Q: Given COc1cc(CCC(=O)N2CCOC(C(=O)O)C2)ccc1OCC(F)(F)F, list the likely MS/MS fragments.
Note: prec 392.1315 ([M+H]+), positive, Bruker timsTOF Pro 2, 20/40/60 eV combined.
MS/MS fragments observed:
major (over 30%): 132.0664 219.0636 392.1323
moderate (5 to 30%): 86.0606 107.0499 261.0743
minor (up to 5%): 135.0452 233.0789 346.1265
CCS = 187.7
